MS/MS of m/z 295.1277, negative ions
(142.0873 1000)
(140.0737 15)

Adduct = [M-H]-
Formula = C12H19F3N2O3
Precursor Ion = C12H18F3N2O3-
Fragments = 142.0873 C7H12NO2-
Smiles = C(F)(F)(F)C(CC)NC(=O)N1CCC(C(=O)O)C(C)C1
Instrument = Bruker timsTOF Pro 2
Collision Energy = 60 eV
Ccs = 162.3
